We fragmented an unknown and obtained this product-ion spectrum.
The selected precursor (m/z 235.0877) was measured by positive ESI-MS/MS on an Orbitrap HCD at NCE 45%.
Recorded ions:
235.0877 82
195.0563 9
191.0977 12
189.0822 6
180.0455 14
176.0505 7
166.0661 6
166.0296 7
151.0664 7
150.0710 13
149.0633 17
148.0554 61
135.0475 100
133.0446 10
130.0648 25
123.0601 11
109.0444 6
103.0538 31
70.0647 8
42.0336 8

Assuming [M+H]+, subtracting the adduct gives 235.0877 - 1.0073 = 234.0804 Da for the neutral.
Of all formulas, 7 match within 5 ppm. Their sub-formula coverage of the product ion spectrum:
C12H11FN2O2 -0.1 ppm, 100%
C13H15O2P -2.3 ppm, 18%
C14H15ClO -3.1 ppm, 11%
C7H12ClFN6 +3.5 ppm, 26%
C15H10N2O +4.7 ppm, 20%
No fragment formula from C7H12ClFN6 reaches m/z 191.0977, yet C12H11FN2O2 explains it as C11H12FN2+.
Note: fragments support C12H11FN2O2 best. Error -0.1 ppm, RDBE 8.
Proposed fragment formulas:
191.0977 C11H12FN2+, loss of carbon dioxide (CO2)
189.0822 C11H10FN2+, loss of formic acid (or H2O + CO) (CH2O2)
109.0444 C7H6F+, loss of C5H6N2O2; fluorobenzyl
ID: Cc1cc(C)n(-c2ccc(C(=O)O)cc2F)n1  FORMULA: C12H11FN2O2
